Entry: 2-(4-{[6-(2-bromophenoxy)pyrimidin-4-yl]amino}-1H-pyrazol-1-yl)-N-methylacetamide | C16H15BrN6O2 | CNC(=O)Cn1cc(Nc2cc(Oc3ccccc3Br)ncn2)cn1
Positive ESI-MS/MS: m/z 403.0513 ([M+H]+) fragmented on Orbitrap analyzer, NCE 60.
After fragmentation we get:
strong (>30%): 170.048 [C10H6N2O+] 181.960 210.066 136.051 [C6H6N3O+] 69.045 [C3H5N2+]
medium (5-30%): 134.035 [C6H4N3O+] 317.003 314.988 [C13H8BrN4O+]
